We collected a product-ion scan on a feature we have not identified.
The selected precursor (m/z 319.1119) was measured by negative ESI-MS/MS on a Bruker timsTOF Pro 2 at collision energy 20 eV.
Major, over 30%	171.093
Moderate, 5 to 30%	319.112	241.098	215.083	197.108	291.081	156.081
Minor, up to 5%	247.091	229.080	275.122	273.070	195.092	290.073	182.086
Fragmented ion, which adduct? [M-H]-
Q: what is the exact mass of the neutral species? 320.1195
What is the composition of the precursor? C16H19N2O3S-
What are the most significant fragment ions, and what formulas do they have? 291.081 C14H15N2O3S-; 241.098 C14H13N2O2-; 215.083 C12H11N2O2-; 197.108 C13H13N2-; 171.093 C11H11N2-
Which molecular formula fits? C16H20N2O3S
Which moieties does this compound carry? carboxylic acid, aniline nitrogen, benzene ring, pyridine
What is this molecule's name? 4-{[2-(ethanesulfinyl)ethyl]amino}-7,8-dimethylquinoline-3-carboxylic acid
Structure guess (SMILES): CCS(=O)CCNc1c(C(=O)O)cnc2c(C)c(C)ccc12
